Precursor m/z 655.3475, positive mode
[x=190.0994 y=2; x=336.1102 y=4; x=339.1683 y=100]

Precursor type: [2M+Na]+. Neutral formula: C18H24N2O3. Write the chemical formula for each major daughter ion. 339.1683 C18H24N2NaO3+. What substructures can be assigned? amide; methoxy; nitrile; benzene ring. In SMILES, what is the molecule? C1CCCC1Oc1ccc(C(=O)N(C)C(C)CC#N)cc1OC. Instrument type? Bruker timsTOF Pro 2. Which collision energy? stepped 20/40/60 eV. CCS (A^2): 262.7.
